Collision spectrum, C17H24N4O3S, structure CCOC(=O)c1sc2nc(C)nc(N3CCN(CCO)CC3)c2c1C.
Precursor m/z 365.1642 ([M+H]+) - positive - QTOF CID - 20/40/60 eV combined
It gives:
above 30% of base peak at m/z 250.065,278.096,365.165.
5-30% at m/z 163.033,206.075,207.023,209.035,252.062,276.080,337.133.
below 5% at m/z 114.092,204.059.
